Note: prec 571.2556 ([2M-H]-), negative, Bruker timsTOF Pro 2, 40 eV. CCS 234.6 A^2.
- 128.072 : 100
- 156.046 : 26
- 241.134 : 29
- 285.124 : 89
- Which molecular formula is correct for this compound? C16H18N2O3
- Precursor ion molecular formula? C32H35N4O6-
- How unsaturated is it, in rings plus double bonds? 9
- Structure, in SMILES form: O=C(O)CC1CCCN1C(=O)Cc1c[nH]c2ccccc12
